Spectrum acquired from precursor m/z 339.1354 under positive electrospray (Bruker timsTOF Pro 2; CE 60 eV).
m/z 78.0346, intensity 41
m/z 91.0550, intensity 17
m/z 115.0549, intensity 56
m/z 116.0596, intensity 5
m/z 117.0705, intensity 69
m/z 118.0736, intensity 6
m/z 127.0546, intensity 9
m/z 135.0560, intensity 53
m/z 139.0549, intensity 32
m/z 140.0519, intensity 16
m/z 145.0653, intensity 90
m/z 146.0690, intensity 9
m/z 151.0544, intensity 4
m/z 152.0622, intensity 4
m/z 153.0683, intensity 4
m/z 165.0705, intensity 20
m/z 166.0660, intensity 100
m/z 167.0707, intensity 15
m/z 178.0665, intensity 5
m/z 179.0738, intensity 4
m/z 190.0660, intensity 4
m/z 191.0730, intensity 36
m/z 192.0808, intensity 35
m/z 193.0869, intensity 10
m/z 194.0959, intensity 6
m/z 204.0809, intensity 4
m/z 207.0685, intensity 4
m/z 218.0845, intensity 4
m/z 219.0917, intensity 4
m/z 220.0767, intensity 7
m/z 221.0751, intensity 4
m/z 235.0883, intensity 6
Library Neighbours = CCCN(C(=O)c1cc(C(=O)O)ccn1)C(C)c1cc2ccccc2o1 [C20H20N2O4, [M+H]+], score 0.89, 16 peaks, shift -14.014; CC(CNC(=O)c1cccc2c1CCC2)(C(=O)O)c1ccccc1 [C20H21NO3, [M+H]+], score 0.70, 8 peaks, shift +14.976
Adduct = [M+H]+
Neutral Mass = 338.1267
Candidate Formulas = C17H23O5P (-0.6 ppm), C13H24Cl2N4O2 (+1.5 ppm), C17H15FN6O (-3.0 ppm), C19H18N2O4 (+4.3 ppm), C14H16F2N6O2 (-6.4 ppm); 69 CHNOPSFCl formulas within 10 ppm
Formula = C19H18N2O4
Groups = ester, amide, methoxy, benzene ring, pyridine, furan
Smiles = c1cc(C(=O)N(C)C(C)c2cc3ccccc3o2)cc(C(=O)OC)n1
